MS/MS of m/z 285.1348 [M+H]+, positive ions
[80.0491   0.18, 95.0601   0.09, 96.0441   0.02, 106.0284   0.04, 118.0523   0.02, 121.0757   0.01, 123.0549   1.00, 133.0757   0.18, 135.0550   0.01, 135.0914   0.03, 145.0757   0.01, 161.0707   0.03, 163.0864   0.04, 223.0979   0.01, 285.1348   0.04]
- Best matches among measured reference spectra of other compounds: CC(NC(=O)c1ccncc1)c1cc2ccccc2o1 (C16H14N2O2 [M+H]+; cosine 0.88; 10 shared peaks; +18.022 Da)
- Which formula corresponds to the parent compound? C15H16N4O2
- What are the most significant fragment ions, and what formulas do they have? 133.0757 C8H9N2+, 123.0549 C6H7N2O+, 106.0284 C6H4NO+, 95.0601 C5H7N2+, 80.0491 C5H6N+
- What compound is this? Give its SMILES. O=C(NC1(c2ncccn2)CCOCC1)c1ccncc1
- Instrument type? Orbitrap ID-X
- CE: NCE 45%
